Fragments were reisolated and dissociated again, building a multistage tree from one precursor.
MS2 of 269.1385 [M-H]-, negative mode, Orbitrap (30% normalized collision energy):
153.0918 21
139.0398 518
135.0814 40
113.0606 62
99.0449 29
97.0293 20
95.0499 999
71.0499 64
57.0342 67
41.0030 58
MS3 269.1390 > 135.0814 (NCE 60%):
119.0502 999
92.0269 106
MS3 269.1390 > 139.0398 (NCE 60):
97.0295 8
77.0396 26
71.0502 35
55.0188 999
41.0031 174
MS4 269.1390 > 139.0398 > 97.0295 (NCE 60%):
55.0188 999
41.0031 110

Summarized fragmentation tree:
C14H21O5- -(C5H10O4)-> C9H11O-
C14H21O5- -(C7H14O2)-> C7H7O3- -(C2H2O)-> C5H5O2-
Which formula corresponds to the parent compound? C14H22O5
So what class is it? Organoheterocyclic compounds > Pyrans > Pyranones and derivatives
Assigned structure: Cc1c(O)cc(CC(O)C(C)C(O)C(C)C)oc1=O
